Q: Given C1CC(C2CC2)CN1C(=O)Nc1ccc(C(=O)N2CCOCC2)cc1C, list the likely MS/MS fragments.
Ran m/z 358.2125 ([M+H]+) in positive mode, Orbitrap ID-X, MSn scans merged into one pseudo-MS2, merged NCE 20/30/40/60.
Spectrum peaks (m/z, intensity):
- Abundant (30-100%): 160.039 [C9H6NO2+] / 104.049 [C7H6N+] / 95.049 [C6H7O+] / 247.107 [C13H15N2O3+] / 358.212 [C20H28N3O3+]
- Less abundant (5-30%): 271.144 [C16H19N2O2+] / 112.112 [C7H14N+] / 51.023 [C4H3+] / 77.039 [C6H5+] / 165.070 / 95.085 [C7H11+] / 67.054 [C5H7+]
